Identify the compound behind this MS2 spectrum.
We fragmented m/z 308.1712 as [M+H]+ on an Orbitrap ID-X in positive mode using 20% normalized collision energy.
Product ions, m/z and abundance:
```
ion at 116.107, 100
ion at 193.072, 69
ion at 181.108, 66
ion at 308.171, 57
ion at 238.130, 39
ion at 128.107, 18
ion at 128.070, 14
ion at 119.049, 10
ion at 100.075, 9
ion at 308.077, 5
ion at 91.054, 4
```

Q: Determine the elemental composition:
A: C14H21N5O3
Q: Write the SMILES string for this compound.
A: CCCC(=O)NCC(=O)Nc1cnc(N2CCOCC2)nc1
